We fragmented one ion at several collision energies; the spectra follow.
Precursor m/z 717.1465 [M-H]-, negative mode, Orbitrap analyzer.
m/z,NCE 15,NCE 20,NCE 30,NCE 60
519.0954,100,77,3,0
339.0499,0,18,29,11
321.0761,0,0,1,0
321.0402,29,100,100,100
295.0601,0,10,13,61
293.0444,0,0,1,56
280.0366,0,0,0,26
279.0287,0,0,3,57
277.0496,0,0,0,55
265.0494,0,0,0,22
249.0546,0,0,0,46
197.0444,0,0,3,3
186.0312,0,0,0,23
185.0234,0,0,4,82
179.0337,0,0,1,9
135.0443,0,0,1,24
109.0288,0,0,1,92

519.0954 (C27H19O11-) is most intense at low collision energy but is overtaken by 321.0402 (C18H9O6-) at high collision energy.
Label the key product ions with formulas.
519.0954 C27H19O11-, 339.0499 C18H11O7-, 321.0402 C18H9O6-, 295.0601 C17H11O5-, 293.0444 C17H9O5-, 277.0496 C17H9O4-, 265.0494 C16H9O4-, 249.0546 C16H9O3-
Determine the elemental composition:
C36H30O16
Compound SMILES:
O=C(C=Cc1ccc(O)c(O)c1C(=Cc1ccc(O)c(O)c1)C(=O)OC(Cc1ccc(O)c(O)c1)C(=O)O)OC(Cc1ccc(O)c(O)c1)C(=O)O
Putative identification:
Salvianolic acid E
Reported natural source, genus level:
Salvia
